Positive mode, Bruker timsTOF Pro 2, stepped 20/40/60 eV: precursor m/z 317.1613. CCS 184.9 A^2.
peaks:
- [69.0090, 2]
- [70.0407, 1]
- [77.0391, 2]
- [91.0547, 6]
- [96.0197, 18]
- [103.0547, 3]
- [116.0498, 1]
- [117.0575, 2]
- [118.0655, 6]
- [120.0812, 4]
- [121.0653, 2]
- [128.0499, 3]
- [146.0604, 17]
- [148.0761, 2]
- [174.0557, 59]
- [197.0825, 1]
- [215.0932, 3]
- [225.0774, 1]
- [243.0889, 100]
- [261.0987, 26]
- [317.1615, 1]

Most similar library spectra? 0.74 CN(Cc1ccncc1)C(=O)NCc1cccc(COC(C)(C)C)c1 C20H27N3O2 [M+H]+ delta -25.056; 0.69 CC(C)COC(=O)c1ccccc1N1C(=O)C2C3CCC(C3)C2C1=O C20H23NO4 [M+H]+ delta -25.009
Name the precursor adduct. [M+H]+
Exact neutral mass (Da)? 316.1535
State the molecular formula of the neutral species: C16H20N4O3
Anyone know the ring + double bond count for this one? 9
Structural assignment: Cc1cc(C)c(C(=O)O)cc1NC(=O)c1ncn(C(C)(C)C)n1
